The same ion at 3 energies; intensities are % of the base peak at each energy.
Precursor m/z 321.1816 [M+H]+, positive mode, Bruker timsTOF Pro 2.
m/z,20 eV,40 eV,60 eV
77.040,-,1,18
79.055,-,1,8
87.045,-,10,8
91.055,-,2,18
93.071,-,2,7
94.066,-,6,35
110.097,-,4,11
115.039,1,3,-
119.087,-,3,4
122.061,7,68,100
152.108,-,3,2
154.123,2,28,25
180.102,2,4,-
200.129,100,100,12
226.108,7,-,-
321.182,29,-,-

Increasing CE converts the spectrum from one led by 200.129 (C10H18NO3+) to one led by 122.061 (C7H8NO+).
Anyone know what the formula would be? C17H24N2O4
Predicted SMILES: Cc1cc(C)c(C(=O)N2CCC(C3CCC(C(=O)O)O3)CC2)[nH]1
Which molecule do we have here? (2R,5S)-5-[1-(3,5-dimethyl-1H-pyrrole-2-carbonyl)piperidin-4-yl]oxolane-2-carboxylic acid
